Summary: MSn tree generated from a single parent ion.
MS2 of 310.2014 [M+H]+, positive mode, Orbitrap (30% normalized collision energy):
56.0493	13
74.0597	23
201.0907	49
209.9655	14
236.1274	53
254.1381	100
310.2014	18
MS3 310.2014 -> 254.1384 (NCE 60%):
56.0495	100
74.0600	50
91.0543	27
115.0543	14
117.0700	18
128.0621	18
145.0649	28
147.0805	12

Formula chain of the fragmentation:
C17H28NO4+ -(C4H8)-> C13H20NO4+
{"formula": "C17H27NO4", "class": "Benzenoids > Tetralins", "name": "nadolol", "smiles": "c12cccc(OCC(O)CNC(C)(C)C)c1CC(O)C(O)C2"}
